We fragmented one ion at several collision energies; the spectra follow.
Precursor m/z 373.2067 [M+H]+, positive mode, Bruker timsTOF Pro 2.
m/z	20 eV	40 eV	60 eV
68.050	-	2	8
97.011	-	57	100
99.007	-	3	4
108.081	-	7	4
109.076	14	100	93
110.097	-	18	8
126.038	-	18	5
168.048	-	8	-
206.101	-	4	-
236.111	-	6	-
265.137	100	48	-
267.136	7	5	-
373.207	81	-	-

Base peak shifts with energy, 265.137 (C14H21N2OS+) first, then 97.011 (C5H5S+) at the top of the ramp.
Anyone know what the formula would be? C20H28N4OS
Propose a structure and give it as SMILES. CC(=O)N(Cc1ccsc1)C1CC12CCN(Cc1c(C)n[nH]c1C)CC2
